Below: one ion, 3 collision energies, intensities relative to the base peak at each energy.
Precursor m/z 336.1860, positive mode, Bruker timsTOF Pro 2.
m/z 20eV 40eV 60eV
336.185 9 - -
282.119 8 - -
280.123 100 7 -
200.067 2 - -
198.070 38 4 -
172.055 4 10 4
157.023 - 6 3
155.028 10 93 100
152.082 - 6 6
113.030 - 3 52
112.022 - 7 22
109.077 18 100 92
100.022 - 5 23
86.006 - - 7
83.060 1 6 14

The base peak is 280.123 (C12H18N5OS+) when the collision energy is low and 155.028 (C6H7N2OS+) when it is high.
{"adduct": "[M+H]+", "formula": "C16H25N5OS", "smiles": "Cc1nn(C(C)(C)C)cc1C(C)NC(=O)NCc1scnc1C"}
